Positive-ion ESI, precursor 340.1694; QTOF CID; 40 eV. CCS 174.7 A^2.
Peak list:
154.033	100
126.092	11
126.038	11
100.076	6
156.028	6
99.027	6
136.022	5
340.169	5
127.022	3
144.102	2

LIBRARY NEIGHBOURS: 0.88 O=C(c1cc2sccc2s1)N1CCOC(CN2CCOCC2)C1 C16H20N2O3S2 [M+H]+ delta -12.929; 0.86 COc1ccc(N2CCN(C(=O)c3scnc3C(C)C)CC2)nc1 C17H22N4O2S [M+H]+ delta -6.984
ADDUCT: [M+H]+
FORMULA: C16H25N3O3S
FRAGMENTS: 154.033 C7H8NOS+; 136.022 C7H6NS+; 126.092 C7H12NO+; 126.038 C6H8NS+; 100.076 C5H10NO+
SMILES: CC(C)c1ncsc1C(=O)N1CCOC(CN2CCOCC2)C1
NAME: 2-[(morpholin-4-yl)methyl]-4-[4-(propan-2-yl)-1,3-thiazole-5-carbonyl]morpholine
